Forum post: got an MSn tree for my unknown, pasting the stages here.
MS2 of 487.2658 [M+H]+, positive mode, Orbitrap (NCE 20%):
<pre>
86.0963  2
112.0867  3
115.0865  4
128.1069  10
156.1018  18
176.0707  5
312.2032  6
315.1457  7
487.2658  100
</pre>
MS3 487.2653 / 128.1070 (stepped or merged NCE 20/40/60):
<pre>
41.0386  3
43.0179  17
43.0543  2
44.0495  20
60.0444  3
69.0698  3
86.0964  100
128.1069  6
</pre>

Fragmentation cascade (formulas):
C24H35N6O5+, minus C17H21N5O4 gives C7H14NO+
Q: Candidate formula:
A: C24H34N6O5
Q: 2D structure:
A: CC(=O)NC(CC(C)C)C(=O)NC(CCCN=C(N)N)C(=O)Nc1ccc2c(C)cc(=O)oc2c1
Q: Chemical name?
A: Ac-Leu-Arg-AMC
